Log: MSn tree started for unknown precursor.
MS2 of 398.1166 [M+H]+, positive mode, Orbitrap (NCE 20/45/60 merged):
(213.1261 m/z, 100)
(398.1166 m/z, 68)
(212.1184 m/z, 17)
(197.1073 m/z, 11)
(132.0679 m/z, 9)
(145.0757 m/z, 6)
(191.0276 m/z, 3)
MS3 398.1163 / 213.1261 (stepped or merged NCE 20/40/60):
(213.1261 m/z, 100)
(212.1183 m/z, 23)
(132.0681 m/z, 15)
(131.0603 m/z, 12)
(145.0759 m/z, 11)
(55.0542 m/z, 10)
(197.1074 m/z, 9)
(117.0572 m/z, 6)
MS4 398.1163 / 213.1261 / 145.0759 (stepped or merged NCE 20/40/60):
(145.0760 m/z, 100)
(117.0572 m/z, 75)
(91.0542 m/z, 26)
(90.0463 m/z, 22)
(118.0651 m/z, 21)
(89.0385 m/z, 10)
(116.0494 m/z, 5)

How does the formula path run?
C20H20N3O4S+, minus C7H5O4S gives C13H15N3+
Q: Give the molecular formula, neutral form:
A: C20H19N3O4S
Q: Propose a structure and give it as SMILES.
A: c12nc(-c3ccccc3NS(=O)(=O)c3ccc4c(c3)OCO4)cn1CCCC2
